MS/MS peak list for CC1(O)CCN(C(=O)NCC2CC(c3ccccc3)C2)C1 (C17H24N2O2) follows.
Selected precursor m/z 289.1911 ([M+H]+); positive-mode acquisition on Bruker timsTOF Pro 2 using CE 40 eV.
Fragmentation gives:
+++, 30-100% at m/z 84.081 [C5H10N+].
++, 5-30% at m/z 82.066 [C5H8N+], 91.055 [C7H7+], 110.061 [C6H8NO+].
+, 0-5% at m/z 67.055 [C5H7+], 68.050 [C4H6N+].
